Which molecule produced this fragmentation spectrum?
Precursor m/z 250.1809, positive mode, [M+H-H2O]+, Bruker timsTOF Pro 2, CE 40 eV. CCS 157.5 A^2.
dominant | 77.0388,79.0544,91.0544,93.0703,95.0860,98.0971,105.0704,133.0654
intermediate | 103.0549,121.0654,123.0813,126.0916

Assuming [M+H-H2O]+, what neutral mass results? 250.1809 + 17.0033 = 267.1842 Da.
The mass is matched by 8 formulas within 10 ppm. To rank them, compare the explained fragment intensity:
C15H25NO3 +2.8 ppm, 100%
C8H22FN7O2 +8.6 ppm, 28%
C10H26ClN5O +6.0 ppm, 22%
C8H25N7OS +0.2 ppm, 21%
Result: C15H25NO3 explains the most MS/MS signal at +2.8 ppm, RDBE 4.
Consistent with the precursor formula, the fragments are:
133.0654 C9H9O+, loss of C6H15NO
121.0654 C8H9O+, loss of C7H15NO
105.0704 C8H9+, loss of C7H15NO2
98.0971 C6H12N+, loss of C9H12O2
95.0860 C7H11+, loss of C8H13NO2
93.0703 C7H9+, loss of C8H15NO2
91.0544 C7H7+, loss of C8H17NO2
79.0544 C6H7+, loss of C9H17NO2
77.0388 C6H5+, loss of C9H19NO2
Formula C15H25NO3 - structure O=C(N1CCCCCC1)C1(C2(O)CCOCC2)CC1.
